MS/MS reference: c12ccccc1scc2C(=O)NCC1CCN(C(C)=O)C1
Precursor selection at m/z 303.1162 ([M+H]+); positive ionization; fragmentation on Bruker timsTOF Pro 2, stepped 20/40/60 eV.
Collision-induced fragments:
- STRONG, over 30%: 161.006 [C9H5OS+]
- MEDIUM, 5 to 30%: 89.040	133.011 [C8H5S+]	303.117 [C16H19N2O2S+]
- WEAK, up to 5%: 261.106 [C14H17N2OS+]
Collision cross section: 171.1
